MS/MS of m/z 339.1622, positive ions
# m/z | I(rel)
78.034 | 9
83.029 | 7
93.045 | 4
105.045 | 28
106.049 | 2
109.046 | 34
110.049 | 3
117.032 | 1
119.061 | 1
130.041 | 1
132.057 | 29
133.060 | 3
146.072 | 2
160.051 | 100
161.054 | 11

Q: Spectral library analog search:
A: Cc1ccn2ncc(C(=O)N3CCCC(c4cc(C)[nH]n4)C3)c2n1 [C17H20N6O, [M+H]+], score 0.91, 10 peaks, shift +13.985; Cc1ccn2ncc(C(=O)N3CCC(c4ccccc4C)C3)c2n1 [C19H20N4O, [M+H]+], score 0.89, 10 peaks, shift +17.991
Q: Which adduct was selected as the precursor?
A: [M+H]+
Q: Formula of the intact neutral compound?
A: C19H19FN4O
Q: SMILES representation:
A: Cc1ccn2ncc(C(=O)N(Cc3ccc(F)cc3)CC3CC3)c2n1
Q: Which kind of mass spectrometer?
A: Bruker timsTOF Pro 2
Q: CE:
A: 60 eV
Q: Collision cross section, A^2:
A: 180.2
